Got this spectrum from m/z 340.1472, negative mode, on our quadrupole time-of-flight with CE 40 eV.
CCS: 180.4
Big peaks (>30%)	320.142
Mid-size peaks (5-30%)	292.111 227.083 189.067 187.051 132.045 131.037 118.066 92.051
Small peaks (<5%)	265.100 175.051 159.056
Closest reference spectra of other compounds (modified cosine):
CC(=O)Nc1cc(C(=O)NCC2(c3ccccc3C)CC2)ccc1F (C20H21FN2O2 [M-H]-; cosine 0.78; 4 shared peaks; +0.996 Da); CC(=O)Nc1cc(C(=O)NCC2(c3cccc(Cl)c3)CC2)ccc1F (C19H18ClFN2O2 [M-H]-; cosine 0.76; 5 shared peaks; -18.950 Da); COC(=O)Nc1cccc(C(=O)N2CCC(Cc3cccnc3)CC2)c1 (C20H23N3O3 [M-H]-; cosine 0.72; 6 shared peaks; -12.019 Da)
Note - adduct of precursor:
[M-H]-
Formulas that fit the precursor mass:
C19H20FN3O2 (+1.5 ppm), C16H21F2N3O3 (-1.8 ppm), C18H25ClFNO2 (-3.8 ppm), C22H19N3O (+4.9 ppm), C15H26ClF2NO3 (-7.2 ppm); 45 CHNOPSFCl formulas within 10 ppm
Formula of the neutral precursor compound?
C19H20FN3O2
What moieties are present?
amide; aniline nitrogen; benzene ring; pyrrolidine; aryl fluoride
SMILES:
CC(=O)Nc1cc(C(=O)N2CCC(Nc3ccccc3)C2)ccc1F
